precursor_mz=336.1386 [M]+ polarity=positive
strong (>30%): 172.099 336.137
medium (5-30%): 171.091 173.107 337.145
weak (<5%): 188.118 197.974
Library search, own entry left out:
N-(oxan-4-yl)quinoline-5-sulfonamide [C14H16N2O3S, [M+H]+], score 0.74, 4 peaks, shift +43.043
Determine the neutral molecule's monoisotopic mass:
336.1386
Assigned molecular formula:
C19H17FN4O
What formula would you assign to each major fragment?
173.107 C11H13N2+, 172.099 C11H12N2+, 171.091 C11H11N2+
Propose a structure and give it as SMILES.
N#Cc1ccc(C(=O)NN=Cc2ccc(N3CCCC3)cc2)c(F)c1
Which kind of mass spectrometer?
Orbitrap ID-X
Which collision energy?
NCE 20
